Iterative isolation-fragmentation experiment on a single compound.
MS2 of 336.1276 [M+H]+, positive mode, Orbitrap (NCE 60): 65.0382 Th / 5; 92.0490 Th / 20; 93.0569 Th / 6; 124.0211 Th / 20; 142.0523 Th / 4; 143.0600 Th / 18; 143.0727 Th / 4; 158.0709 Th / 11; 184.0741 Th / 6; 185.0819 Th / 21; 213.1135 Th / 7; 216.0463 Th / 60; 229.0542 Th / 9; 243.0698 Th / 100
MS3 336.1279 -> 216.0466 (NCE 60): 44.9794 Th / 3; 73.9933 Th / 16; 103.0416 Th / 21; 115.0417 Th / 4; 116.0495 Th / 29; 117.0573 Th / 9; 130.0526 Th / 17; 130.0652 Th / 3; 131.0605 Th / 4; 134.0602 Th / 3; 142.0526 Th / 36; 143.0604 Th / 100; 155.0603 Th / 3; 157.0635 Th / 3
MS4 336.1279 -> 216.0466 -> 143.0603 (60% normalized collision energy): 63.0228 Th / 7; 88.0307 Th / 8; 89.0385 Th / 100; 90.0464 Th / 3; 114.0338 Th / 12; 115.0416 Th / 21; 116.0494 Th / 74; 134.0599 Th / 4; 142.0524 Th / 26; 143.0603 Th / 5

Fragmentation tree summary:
C18H18N5S+ -(C8H10N)-> C10H8N4S+
FORMULA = C18H17N5S
SMILES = c1(CSc2nnc(-c3c[nH]c4ccccc34)n2CC)cccnc1
